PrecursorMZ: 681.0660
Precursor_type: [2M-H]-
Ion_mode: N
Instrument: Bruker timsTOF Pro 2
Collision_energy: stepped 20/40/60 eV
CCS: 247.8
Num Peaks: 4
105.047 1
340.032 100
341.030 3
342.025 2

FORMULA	C13H16BrN3O3
PRECURSOR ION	C26H31Br2N6O6-
SMILES	CN1CCN(C(=O)c2c[nH]c(=O)c(Br)c2)C(C)(C)C1=O
